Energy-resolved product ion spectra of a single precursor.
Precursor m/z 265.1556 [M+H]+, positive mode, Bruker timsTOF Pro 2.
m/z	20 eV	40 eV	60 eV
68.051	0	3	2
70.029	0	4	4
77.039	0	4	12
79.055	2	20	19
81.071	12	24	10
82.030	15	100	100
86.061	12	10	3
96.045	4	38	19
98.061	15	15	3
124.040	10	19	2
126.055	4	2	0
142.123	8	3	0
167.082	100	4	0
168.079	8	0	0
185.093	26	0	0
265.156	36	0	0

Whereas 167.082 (C8H11N2O2+) is the most intense fragment under gentle conditions, 82.030 (C4H4NO+) prevails under harsh ones.
formula: C14H20N2O3
smiles: Cc1cc(CC(=O)N2CCOCC2C2CCC2)on1
